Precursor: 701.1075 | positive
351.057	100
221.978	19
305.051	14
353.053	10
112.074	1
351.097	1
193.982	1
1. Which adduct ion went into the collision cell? [2M+H]+
2. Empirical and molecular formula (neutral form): C16H15ClN2O3S
3. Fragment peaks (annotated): 351.057 C16H16ClN2O3S+; 305.051 C15H14ClN2OS+; 221.978 C10H5ClNOS+
4. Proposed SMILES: CC1(C(=O)O)CCN(C(=O)c2csc(-c3cccc(Cl)c3)n2)C1
5. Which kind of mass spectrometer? Bruker timsTOF Pro 2
6. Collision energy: stepped 20/40/60 eV
7. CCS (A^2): 241.1
